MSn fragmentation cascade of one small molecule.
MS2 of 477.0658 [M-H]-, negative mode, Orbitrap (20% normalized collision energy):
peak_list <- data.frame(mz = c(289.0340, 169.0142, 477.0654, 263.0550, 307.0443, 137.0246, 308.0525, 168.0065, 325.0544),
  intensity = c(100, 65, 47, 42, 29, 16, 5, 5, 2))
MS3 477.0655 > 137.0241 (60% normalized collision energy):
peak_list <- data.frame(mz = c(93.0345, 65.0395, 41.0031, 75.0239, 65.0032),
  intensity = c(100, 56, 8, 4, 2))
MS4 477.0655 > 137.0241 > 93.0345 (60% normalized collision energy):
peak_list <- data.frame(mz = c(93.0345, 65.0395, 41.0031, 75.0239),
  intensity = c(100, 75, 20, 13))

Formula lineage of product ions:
C21H17O13- -(C14H12O10)-> C7H5O3- -(CO2)-> C6H5O-
formula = C21H18O13
smiles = O=C(O)C1=CC(OC(=O)c2cc(O)c(O)c(O)c2)C(O)C(OC(=O)c2cc(O)c(O)c(O)c2)C1
name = 3,5-Di-O-galloylshikimic acid
